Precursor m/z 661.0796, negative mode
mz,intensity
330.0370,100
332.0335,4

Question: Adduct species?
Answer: [2M-H]-
Question: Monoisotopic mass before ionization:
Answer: 331.0438
Question: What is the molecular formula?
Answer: C12H11F2N3O4S
Question: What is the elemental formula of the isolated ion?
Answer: C24H21F4N6O8S2-
Question: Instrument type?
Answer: Bruker timsTOF Pro 2
Question: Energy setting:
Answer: 20 eV
Question: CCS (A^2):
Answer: 227.6
